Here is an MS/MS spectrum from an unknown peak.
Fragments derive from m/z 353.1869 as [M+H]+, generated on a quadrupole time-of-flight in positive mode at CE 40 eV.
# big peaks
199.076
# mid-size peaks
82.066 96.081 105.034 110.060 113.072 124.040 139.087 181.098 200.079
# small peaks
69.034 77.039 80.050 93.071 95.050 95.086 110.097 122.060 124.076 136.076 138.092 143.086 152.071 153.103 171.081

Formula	C21H24N2O3
Rdbe	11
Smiles	Cc1oc(-c2ccccc2)c(C(=O)N2CCC3(CC2)CNC(=O)C3)c1C
